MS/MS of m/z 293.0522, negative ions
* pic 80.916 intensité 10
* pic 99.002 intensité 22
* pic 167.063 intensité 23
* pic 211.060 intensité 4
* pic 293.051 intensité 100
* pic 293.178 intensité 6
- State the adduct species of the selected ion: [M-H]-
- Formula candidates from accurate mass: C14H15ClN2OS (+0.4 ppm), C13H17Cl2FO2 (+1.7 ppm), C12H11FN4O2S (+2.7 ppm); 29 CHNOPSFCl formulas within 5 ppm
- Proposed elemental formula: C14H15ClN2OS
- Assign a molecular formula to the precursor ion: C14H14ClN2OS-
- Assign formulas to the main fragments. 167.063 C10H12Cl-, 99.002 C3H3N2S-
- Class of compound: Benzene and substituted derivatives / Phenylacetamides
- Identify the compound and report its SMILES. CC(C)C(C(=O)Nc1nccs1)c1ccc(Cl)cc1
- State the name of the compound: 4-CMTB
- Instrument: Orbitrap ID-X
- Energy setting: NCE 20
